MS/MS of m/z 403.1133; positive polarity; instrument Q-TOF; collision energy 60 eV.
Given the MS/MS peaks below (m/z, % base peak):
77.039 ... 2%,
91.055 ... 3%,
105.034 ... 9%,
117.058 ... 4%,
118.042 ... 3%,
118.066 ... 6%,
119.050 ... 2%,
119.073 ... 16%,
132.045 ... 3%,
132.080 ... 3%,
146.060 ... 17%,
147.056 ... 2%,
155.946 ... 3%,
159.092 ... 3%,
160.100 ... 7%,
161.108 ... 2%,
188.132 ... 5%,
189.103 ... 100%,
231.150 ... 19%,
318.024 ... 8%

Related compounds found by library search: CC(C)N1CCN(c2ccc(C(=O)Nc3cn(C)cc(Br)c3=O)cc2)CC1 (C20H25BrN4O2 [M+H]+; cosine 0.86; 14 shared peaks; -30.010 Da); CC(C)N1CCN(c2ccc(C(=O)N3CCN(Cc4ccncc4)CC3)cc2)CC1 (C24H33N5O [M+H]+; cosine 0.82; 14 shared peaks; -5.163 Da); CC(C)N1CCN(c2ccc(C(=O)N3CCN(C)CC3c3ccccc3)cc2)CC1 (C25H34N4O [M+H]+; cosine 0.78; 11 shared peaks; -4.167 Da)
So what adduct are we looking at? [M+H]+
Give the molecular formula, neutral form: C19H23BrN4O
Peak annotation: 231.150 C14H19N2O+; 189.103 C11H13N2O+; 146.060 C9H8NO+; 119.073 C8H9N+; 105.034 C7H5O+
Characteristic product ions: 105.034 = benzoyl
Predicted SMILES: N1(c2ccc(C(=O)Nc3cncc(Br)c3)cc2)CCN(C(C)C)CC1
